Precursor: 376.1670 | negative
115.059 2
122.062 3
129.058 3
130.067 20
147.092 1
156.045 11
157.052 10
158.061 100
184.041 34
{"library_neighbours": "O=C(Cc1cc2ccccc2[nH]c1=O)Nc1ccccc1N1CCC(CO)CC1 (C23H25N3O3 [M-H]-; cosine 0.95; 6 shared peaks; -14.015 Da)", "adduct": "[M-H]-", "candidate_formulas": "C22H23N3O3 (+0.9 ppm), C22H26ClF2N (+5.5 ppm), C15H31F3NO2PS (-6.0 ppm), C14H30ClF2N3O2S (+7.3 ppm); 73 CHNOPSFCl formulas within 10 ppm", "formula": "C22H23N3O3", "rdbe": "13", "smiles": "c1ccc(N2CCOCC2)c(C)c1NC(=O)Cc1cc2ccccc2[nH]c1=O", "name": "N-[2-methyl-3-(morpholin-4-yl)phenyl]-2-(2-oxo-1,2-dihydroquinolin-3-yl)acetamide", "instrument": "Bruker timsTOF Pro 2", "collision_energy": "60 eV", "ccs": "198.9"}
